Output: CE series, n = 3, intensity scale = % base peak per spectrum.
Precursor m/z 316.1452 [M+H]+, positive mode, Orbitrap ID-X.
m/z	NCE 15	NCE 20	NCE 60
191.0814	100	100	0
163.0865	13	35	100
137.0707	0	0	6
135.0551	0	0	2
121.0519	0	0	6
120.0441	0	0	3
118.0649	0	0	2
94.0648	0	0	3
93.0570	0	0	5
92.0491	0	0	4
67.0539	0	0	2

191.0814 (C10H11N2O2+) rules the low-energy spectrum, and 163.0865 (C9H11N2O+) rules the high-energy one.
Formula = C17H18FN3O2
Smiles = CC(C(=O)NCc1ccccc1F)n1nc(C2CC2)ccc1=O
